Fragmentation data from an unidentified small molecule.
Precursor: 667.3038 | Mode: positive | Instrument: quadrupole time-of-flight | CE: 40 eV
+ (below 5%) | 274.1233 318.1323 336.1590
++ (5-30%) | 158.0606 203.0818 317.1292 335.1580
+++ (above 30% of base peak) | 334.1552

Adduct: [2M+H]+
Formula: C20H19N3O2
Groups: amide; benzene ring; indole
Smiles: c12ccccc1n(C)cc2C(=O)N1CCc2c(cccc2C(N)=O)C1
